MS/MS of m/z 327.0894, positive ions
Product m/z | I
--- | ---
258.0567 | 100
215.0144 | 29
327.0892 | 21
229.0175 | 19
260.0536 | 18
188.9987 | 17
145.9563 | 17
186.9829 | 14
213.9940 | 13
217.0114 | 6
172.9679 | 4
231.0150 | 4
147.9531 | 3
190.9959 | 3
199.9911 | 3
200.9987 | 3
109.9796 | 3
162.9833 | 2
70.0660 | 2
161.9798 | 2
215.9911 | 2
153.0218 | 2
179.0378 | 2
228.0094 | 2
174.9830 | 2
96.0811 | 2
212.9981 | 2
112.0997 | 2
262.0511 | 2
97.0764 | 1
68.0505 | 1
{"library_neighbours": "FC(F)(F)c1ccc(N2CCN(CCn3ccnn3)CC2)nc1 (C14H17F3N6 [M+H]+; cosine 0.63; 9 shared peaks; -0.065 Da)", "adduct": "[M+H]+", "formula": "C13H16Cl2N6", "smiles": "Clc1cnc(N2CCN(CCn3cncn3)CC2)c(Cl)c1", "name": "1-(3,5-dichloropyridin-2-yl)-4-[2-(1H-1,2,4-triazol-1-yl)ethyl]piperazine", "instrument": "Bruker timsTOF Pro 2", "collision_energy": "20/40/60 eV combined", "ccs": "175.4"}
